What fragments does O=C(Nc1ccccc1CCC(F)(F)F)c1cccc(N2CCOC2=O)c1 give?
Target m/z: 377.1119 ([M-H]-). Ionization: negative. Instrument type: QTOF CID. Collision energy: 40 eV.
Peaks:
strong (>30%): 317.092 [C19H13N2O3-] 273.103 [C18H13N2O-] 271.088 245.108 [C17H13N2-] 243.092
medium (5-30%): 357.106 [C19H15F2N2O3-] 148.056 [C9H7FN-] 116.051 [C8H6N-]
